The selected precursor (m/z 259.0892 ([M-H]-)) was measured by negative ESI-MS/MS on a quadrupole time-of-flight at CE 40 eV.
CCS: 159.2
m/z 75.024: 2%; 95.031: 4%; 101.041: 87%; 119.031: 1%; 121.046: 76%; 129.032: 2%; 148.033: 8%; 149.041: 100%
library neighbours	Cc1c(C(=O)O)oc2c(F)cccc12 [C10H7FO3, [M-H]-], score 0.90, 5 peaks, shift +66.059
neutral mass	260.0961
candidate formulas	C16H17ClO (-1.2 ppm), C14H13FN2O2 (+1.4 ppm), C9H16F4N2S (-2.1 ppm), C17H12N2O (+5.8 ppm), C8H15F3N2O4 (-7.4 ppm); 23 CHNOPSFCl formulas within 10 ppm
formula	C14H13FN2O2
fragments	149.041 C9H6FO-, 148.033 C9H5FO-, 121.046 C8H6F-
rdbe	9
groups	amide; nitrile; benzene ring; aryl fluoride
smiles	c1(F)ccc2c(c1)C=C(C(=O)NCC(C)C#N)CO2
name	N-(2-cyano-2-methylethyl)-6-fluoro-2H-chromene-3-carboxamide
